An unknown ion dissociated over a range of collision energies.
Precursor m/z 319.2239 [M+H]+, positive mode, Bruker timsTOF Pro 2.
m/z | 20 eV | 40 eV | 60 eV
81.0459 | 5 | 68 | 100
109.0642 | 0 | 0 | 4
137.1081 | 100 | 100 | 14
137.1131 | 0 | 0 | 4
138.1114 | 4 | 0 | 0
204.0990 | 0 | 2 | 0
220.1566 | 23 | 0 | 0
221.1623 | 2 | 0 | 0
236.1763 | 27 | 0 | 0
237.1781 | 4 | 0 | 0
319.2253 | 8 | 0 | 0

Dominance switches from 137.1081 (C8H13N2+) to 81.0459 (C4H5N2+) across the collision energy range.
Major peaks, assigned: 236.1763 C13H22N3O+; 137.1081 C8H13N2+; 81.0459 C4H5N2+. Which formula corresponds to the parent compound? C16H26N6O. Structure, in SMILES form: COC1CC(c2nncn2C)N(Cc2cnn(CC(C)C)c2)C1.
